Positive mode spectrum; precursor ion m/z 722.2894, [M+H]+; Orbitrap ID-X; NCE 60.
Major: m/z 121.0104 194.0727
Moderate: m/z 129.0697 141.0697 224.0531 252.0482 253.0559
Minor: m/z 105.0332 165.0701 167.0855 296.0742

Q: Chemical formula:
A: C41H43N3O7S
Q: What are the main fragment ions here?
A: 253.0559 C15H11NOS+; 252.0482 C15H10NOS+; 224.0531 C14H10NS+; 194.0727 C14H10O+; 141.0697 C11H9+; 129.0697 C10H9+; 105.0332 C7H5O+
Q: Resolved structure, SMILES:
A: O=C(CCCCCCC(=O)Nc1ccc(C2OC(CSc3nc(-c4ccccc4)c(-c4ccccc4)o3)CC(c3ccc(CO)cc3)O2)cc1)NO
Q: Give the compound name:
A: Tubacin
